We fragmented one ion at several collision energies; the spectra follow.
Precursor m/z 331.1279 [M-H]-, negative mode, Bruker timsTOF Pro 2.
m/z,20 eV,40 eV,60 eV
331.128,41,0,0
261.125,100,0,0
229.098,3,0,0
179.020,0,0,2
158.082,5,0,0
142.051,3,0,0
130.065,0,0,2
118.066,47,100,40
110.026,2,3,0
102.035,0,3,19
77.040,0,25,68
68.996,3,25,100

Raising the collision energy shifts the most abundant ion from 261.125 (C14H17N2O3-) to 68.996 (CF3-).
1. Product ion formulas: 261.125 C14H17N2O3-; 118.066 C8H8N-; 77.040 C6H5-; 68.996 CF3-
2. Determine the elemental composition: C15H19F3N2O3
3. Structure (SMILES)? COC1COCC1NC(=O)NC(C)(c1ccccc1)C(F)(F)F
4. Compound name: rac-3-[(3R,4S)-4-methoxyoxolan-3-yl]-1-(1,1,1-trifluoro-2-phenylpropan-2-yl)urea
